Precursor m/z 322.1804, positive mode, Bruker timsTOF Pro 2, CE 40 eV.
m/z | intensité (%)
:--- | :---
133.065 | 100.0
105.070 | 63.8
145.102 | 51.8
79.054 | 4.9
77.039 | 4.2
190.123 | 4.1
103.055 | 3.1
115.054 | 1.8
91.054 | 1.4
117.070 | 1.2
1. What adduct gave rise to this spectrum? [M+H]+
2. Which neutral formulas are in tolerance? C21H23NO2 (+0.8 ppm), C19H22F3N (+8.4 ppm), C10H23N7O5 (-9.2 ppm); 26 CHNOPSFCl formulas within 10 ppm
3. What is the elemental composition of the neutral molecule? C21H23NO2
4. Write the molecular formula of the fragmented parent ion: C21H24NO2+
5. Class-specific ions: 77.039 = phenyl
6. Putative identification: N-(3,4-dihydro-2H-1-benzopyran-4-yl)-2-(5,6,7,8-tetrahydronaphthalen-2-yl)acetamide
7. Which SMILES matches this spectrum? O=C(Cc1ccc2c(c1)CCCC2)NC1CCOc2ccccc21
